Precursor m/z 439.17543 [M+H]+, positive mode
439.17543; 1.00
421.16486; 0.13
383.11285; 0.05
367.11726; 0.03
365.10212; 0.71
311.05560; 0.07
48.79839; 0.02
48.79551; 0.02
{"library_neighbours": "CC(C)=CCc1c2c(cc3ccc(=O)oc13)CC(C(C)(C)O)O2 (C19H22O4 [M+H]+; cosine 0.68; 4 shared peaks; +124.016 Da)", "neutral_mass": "438.1679", "candidate_formulas": "C25H26O7 (+0.7 ppm), C11H29ClF2N10S2 (+1.6 ppm), C17H30N2O9S (+2.2 ppm), C19H27N4O6P (+3.0 ppm), C12H31ClN6O7S (+4.1 ppm); 109 CHNOPSFCl formulas within 5 ppm", "formula": "C25H26O7", "fragments": "421.16486 C25H25O6+, 383.11285 C21H19O7+, 365.10212 C21H17O6+, 311.05560 C17H11O6+", "smiles": "C=C(C)C(O)Cc1c(O)cc(O)c2c(=O)c(CC=C(C)C)c(-c3ccc(O)cc3O)oc12", "instrument": "Orbitrap ID-X", "collision_energy": "20% (normalized)"}
